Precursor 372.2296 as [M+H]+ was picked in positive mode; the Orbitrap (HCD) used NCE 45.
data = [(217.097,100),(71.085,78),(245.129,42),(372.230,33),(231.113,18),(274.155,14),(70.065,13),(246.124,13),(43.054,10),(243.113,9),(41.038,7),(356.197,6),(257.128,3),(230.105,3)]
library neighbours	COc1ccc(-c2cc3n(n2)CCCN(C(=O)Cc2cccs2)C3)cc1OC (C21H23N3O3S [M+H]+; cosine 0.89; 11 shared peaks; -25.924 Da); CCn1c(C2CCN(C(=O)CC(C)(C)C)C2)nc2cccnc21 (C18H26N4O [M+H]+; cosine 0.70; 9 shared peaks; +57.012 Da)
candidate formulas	C14H35ClN5O2P (+1.7 ppm), C13H34ClN7OS (-2.9 ppm), C21H29N3O3 (+3.9 ppm); 22 CHNOPSFCl formulas within 5 ppm
formula	C21H29N3O3
precursor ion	C21H30N3O3+
fragments	274.155 C15H20N3O2+, 245.129 C14H17N2O2+, 231.113 C13H15N2O2+, 217.097 C12H13N2O2+, 71.085 C5H11+
smiles	CCC(CC)C(=O)N1CCCn2nc(-c3ccc(OC)c(OC)c3)cc2C1
name	1-[2-(3,4-DIMETHOXYPHENYL)-4H,5H,6H,7H,8H-PYRAZOLO[1,5-A][1,4]DIAZEPIN-5-YL]-2-ETHYLBUTAN-1-ONE
